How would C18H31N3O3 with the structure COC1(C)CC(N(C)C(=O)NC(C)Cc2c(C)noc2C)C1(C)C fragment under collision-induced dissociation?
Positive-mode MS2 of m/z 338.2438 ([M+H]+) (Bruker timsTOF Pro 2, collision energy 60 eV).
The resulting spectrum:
95.0859 | 100%; 96.0811 | 84%; 67.0545 | 47%; 111.1045 | 42%; 93.0699 | 26%; 110.0970 | 18%; 69.0701 | 17%; 126.1282 | 15%; 77.0387 | 11%; 80.0493 | 10%; 79.0546 | 9%; 94.0651 | 8%; 109.0891 | 8%; 81.0572 | 7%; 108.0810 | 6%; 82.0652 | 6%; 84.0805 | 6%; 80.0617 | 5%; 91.0537 | 5%; 70.0657 | 5%
